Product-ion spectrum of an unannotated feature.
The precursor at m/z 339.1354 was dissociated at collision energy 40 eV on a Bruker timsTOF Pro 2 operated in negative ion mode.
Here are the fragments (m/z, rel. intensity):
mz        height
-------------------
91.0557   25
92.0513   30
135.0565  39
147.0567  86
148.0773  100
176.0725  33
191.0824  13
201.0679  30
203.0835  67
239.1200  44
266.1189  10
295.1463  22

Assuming [M-H]-, subtracting the adduct gives 339.1354 + 1.0073 = 340.1427 Da for the neutral.
The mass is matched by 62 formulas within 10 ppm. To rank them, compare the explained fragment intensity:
C12H20N8O2S -0.9 ppm, 100%
C19H20N2O4 +1.1 ppm, 100%
C16H21FN2O5 -2.3 ppm, 100%
C14H21ClN6O2 +3.6 ppm, 100%
C13H21N6O3P +4.1 ppm, 100%
Tie-break: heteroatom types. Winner C19H20N2O4 (+1.1 ppm, RDBE 11); runner-up C12H20N8O2S needs more element kinds.
Interpretation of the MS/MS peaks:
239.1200 C15H15N2O-, loss of C4H4O3
203.0835 C11H11N2O2-, loss of C8H8O2
148.0773 C9H10NO-, loss of C10H9NO3
147.0567 C8H7N2O-, loss of C11H12O3
135.0565 C7H7N2O-, loss of C12H12O3
Annotated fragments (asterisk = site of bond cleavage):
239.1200 *Nc1cccc(C(=O)NC(*)Cc2ccccc2)c1
203.0835 *C(*)NC(=O)c1cccc(NC(=O)CC)c1
148.0773 *c1cccc(NC(=O)CC)c1
135.0565 *NC(=O)c1cccc(N*)c1
Everything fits 3-phenyl-2-[(3-propanamidophenyl)formamido]propanoic acid, C19H20N2O4, SMILES CCC(=O)Nc1cccc(C(=O)NC(Cc2ccccc2)C(=O)O)c1.
